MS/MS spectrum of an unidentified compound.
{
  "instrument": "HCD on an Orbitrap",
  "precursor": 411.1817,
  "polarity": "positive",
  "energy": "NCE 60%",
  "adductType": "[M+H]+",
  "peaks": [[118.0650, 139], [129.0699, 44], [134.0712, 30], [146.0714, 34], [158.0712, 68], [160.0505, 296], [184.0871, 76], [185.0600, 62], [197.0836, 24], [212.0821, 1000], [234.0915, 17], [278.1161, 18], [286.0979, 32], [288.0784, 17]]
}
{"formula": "C25H22N4O2", "smiles": "COc1ccccc1C1C(C(=O)Nc2ccccc2)=C(C)Nc2nc3ccccc3n21"}
